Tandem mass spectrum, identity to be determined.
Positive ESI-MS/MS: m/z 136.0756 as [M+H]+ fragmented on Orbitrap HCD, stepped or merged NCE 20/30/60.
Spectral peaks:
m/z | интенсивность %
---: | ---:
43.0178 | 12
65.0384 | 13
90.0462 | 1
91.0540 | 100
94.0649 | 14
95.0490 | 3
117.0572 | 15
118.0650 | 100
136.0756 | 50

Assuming [M+H]+, what neutral mass results? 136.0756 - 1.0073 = 135.0683 Da.
One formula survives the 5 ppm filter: C8H9NO, -0.7 ppm off, RDBE 5.
Consistent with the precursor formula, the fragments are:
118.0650 C8H8N+, loss of water (H2O)
117.0572 C8H7N+, loss of H3O
94.0649 C6H8N+, loss of C2H2O
91.0540 C7H7+, loss of CH3NO
43.0178 C2H3O+, loss of C6H7N
Q: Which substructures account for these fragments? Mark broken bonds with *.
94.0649 *c1ccccc1N
Compound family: Carbonyl compounds
Reported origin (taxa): Vitis vinifera, Castanopsis cuspidata
Spectrum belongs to 2'-Aminoacetophenone (C8H9NO); structure given as CC(=O)c1ccccc1N.
